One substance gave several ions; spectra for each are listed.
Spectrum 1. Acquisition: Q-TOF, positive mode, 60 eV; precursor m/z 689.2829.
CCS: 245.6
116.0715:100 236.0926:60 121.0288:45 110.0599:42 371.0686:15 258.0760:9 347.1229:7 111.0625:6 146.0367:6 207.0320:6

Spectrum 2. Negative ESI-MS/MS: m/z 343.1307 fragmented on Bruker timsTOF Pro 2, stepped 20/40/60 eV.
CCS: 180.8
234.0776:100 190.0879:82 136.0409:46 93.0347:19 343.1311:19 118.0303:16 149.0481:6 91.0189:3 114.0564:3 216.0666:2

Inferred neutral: 344.1378 from 689.2829 as [2M+H]+, 344.1380 from 343.1307 as [M-H]-
- MolecularFormula: C18H20N2O5
- Assign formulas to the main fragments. from the [M-H]- precursor, 234.0776 C12H12NO4-; 190.0879 C11H12NO2-; 136.0409 C7H6NO2-; 118.0303 C7H4NO-; 93.0347 C6H5O-
- Putative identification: 1-{2-[(3,5-dimethyl-1,2-oxazol-4-yl)methoxy]benzoyl}pyrrolidine-3-carboxylic acid
- Inferred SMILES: Cc1noc(C)c1COc1ccccc1C(=O)N1CCC(C(=O)O)C1
